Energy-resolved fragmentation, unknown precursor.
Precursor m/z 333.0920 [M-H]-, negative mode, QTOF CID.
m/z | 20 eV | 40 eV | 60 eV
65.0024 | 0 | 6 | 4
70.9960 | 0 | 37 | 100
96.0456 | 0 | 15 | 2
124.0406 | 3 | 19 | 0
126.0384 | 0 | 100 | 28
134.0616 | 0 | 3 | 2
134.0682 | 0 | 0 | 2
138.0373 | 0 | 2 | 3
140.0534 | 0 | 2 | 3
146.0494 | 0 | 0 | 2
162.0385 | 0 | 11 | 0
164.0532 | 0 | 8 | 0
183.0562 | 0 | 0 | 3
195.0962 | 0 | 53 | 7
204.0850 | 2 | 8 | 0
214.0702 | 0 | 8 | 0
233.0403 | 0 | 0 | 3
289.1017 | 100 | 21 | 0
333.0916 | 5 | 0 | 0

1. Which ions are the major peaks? 289.1017 C15H17N2O2S-; 195.0962 C10H15N2S-; 162.0385 C9H8NS-; 126.0384 C6H8NS-; 124.0406 C6H6NO2-; 96.0456 C5H6NO-
2. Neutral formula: C16H18N2O4S
3. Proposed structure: CCc1nc2c(s1)C(N(C)C(=O)c1cc(C(=O)O)co1)CCC2
